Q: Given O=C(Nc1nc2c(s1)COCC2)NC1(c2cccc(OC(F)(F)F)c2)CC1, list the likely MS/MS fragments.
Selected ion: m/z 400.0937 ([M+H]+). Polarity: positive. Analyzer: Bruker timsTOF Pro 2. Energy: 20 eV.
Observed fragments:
strong (>30%): 157.0434 [C6H9N2OS+] 183.0226 218.0792 [C10H11F3NO+] 400.0943 [C17H17F3N3O3S+]
medium (5-30%): 127.0330 [C5H7N2S+]
weak (<5%): 244.0586 357.0881
CCS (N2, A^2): 187.5
